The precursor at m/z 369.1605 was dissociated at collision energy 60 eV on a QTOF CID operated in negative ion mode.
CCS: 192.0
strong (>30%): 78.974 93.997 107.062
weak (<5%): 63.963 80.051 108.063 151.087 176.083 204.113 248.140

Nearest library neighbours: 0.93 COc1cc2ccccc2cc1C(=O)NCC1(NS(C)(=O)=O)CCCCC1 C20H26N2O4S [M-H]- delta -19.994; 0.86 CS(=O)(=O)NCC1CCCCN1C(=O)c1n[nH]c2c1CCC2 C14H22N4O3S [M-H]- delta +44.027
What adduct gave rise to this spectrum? [M-H]-
Empirical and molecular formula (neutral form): C16H26N4O4S
What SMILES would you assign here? CC1Cc2c(C(=O)N3CCN(S(C)(=O)=O)C(C)(C)C3)n[nH]c2C(C)O1
